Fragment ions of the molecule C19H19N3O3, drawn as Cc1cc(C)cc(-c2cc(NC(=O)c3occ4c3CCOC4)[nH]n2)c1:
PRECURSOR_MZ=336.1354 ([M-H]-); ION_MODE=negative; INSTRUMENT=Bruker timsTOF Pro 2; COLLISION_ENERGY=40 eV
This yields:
212.083 (1000); 235.100 (81); 236.119 (53); 249.117 (62); 250.124 (92); 278.131 (137).
CCS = 192.8
